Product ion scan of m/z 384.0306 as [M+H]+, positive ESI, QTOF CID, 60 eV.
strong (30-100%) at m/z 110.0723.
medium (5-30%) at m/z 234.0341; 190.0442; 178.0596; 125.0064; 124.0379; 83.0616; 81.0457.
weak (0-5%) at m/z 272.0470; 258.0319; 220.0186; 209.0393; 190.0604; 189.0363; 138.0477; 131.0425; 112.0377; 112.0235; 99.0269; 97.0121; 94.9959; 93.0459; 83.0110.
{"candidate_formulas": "C11H11F2N3O8S (-0.4 ppm), C19H11Cl2N3O2 (+1.3 ppm), C12H12F3N3O4S2 (+3.1 ppm), C19H6N5O3P (+6.5 ppm); 179 CHNOPSFCl formulas within 10 ppm", "formula": "C12H12F3N3O4S2", "fragments": "178.0596 C6H7F3N3+; 83.0616 C4H7N2+", "name": "3-methyl-5-{[5-methyl-1-(2,2,2-trifluoroethyl)-1H-pyrazol-3-yl]sulfamoyl}thiophene-2-carboxylic acid", "smiles": "Cc1cc(S(=O)(=O)Nc2cc(C)n(CC(F)(F)F)n2)sc1C(=O)O"}
